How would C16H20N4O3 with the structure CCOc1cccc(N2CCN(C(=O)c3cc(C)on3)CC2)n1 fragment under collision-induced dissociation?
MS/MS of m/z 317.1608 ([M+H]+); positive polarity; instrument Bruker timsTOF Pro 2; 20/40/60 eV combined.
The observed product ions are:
    94.0297[45] C5H4NO+
    109.0415[43] C5H5N2O+
    110.0262[83] C5H4NO2+
    123.0568[38] C6H7N2O+
    135.0566[48] C7H7N2O+
    137.0719[138] C7H9N2O+
    153.0669[77] C7H9N2O2+
    163.0876[38] C9H11N2O+
    206.0934[71] C10H12N3O2+
    234.1245[35] C12H16N3O2+
    289.1307[137] C14H17N4O3+
    317.1628[1000] C16H21N4O3+
